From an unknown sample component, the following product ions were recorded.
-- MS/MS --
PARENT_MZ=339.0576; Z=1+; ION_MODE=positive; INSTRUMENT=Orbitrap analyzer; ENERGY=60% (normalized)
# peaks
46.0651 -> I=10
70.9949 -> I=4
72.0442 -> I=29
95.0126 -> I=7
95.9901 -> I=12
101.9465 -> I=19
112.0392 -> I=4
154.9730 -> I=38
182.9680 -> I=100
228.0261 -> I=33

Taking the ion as [M+H]+, the neutral mass is 339.0576 - 1.0073 = 338.0503 Da.
Against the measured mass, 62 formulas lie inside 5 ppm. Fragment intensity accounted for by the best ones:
C12H16ClFN2O4S 0.0 ppm, 93%
C11H16FN2O5PS +0.5 ppm, 93%
C13H14N4O3S2 -1.2 ppm, 100%
C8H15ClN8OS2 +1.3 ppm, 98%
C8H17F2N2O6PS -2.9 ppm, 85%
C13H14N4O3S2 explains the most fragment signal, so it is taken as the formula (-1.2 ppm, 9 rings plus double bonds).
Annotated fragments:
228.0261 C8H10N3OS2+, loss of C5H5NO2
182.9680 C6H3N2OS2+, loss of C7H12N2O2
154.9730 C5H3N2S2+, loss of C8H12N2O3
112.0392 C5H6NO2+, loss of C8H9N3OS2
95.9901 C4H2NS+, loss of C9H13N3O3S
95.0126 C5H3O2+, loss of C8H12N4OS2
72.0442 C3H6NO+, loss of C10H9N3O2S2
46.0651 C2H8N+, loss of C11H7N3O3S2
Fragment-to-structure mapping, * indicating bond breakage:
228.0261 *C(=S)Nc1nc(C)c(C(=O)N(C)C)s1
182.9680 *C(=O)c1sc(NC(*)=S)nc1C
154.9730 *C(=S)Nc1nc(C)c(*)s1
112.0392 *NC(=O)c1ccco1
Pretty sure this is Cc1nc(NC(=S)NC(=O)c2ccco2)sc1C(=O)N(C)C - formula checks out as C13H14N4O3S2.
